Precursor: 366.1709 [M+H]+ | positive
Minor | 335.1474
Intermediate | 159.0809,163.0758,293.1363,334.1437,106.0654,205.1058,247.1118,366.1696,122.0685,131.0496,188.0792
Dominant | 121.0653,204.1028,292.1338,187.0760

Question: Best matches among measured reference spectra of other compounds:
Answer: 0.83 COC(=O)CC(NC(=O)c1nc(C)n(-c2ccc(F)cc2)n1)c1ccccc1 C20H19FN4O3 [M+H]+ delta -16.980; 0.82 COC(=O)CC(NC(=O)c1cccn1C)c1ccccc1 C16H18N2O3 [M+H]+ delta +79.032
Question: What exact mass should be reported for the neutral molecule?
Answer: 365.1627
Question: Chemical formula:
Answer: C22H23NO4
Question: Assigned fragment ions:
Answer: 334.1437 C21H20NO3+, 292.1338 C19H18NO2+, 204.1028 C12H14NO2+, 187.0760 C12H11O2+, 163.0758 C10H11O2+, 159.0809 C11H11O+, 121.0653 C8H9O+, 106.0654 C7H8N+
Question: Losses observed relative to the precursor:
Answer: CH4O (methanol) to 334.1437
Question: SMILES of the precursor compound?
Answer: C(=O)(CC(NC(=O)Cc1coc2c(C)c(C)ccc12)c1ccccc1)OC
Question: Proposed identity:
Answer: methyl 3-[2-(6,7-dimethyl-1-benzofuran-3-yl)acetamido]-3-phenylpropanoate
Question: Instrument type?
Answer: Bruker timsTOF Pro 2
Question: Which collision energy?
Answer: 20 eV
Question: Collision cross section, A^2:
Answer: 184.7
